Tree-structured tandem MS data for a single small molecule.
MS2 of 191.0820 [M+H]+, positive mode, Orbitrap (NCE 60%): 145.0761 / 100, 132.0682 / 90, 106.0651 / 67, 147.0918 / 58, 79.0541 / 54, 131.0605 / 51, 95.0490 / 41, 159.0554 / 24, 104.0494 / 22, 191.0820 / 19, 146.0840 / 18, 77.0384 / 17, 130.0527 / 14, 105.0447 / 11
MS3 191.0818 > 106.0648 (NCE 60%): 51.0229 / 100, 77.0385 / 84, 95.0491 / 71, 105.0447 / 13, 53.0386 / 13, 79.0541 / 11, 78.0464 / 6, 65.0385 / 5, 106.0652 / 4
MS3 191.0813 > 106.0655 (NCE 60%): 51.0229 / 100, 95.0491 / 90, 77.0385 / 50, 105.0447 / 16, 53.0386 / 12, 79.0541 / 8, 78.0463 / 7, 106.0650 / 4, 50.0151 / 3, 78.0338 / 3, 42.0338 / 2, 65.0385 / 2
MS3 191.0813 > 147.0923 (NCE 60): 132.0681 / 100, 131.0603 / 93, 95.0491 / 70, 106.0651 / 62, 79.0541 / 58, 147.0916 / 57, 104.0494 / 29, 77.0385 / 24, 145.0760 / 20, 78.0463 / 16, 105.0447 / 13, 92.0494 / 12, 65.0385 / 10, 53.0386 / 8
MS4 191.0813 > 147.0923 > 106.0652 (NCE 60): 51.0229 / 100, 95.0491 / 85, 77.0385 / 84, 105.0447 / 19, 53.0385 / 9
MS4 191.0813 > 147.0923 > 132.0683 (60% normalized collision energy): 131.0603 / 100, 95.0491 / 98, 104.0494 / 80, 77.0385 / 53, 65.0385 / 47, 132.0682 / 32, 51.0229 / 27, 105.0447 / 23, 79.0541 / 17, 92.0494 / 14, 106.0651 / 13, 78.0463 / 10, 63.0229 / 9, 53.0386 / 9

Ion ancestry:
C10H11N2O2+ -(CO2)-> C9H11N2+ -(C2H3N)-> C7H8N+
C10H11N2O2+ -(CO2)-> C9H11N2+ -(CH3)-> C8H8N2+
Question: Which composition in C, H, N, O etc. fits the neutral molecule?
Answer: C10H10N2O2
Question: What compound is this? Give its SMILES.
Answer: Cc1nc2ccc(C(=O)O)cc2n1C
